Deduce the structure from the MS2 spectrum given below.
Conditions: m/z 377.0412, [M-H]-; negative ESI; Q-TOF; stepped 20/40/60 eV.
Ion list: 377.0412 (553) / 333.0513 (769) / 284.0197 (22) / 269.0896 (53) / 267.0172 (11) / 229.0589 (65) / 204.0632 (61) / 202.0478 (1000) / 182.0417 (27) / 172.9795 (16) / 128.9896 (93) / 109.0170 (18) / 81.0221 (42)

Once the [M-H]- adduct is accounted for, M = 377.0412 + 1.0073 = 378.0485 Da.
Mass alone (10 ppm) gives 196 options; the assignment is C17H12F2N2O4S, error -0.3 ppm, RDBE 12.
Fragments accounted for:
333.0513 C16H11F2N2O2S-, loss of carbon dioxide (CO2)
204.0632 C12H8F2N-, loss of C5H3NO4S
202.0478 C12H6F2N-, loss of C5H5NO4S
81.0221 C4H3NO-, loss of C13H8F2NO3S
Give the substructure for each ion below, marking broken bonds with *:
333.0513 *c1cc(S(=O)(=O)Nc2ccc(F)cc2-c2ccc(F)cc2)c[nH]1
204.0632 *Nc1ccc(F)cc1-c1ccc(F)cc1
202.0478 *Nc1ccc(F)cc1-c1ccc(F)cc1
Pretty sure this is O=C(O)c1cc(S(=O)(=O)Nc2ccc(F)cc2-c2ccc(F)cc2)c[nH]1 - formula checks out as C17H12F2N2O4S.
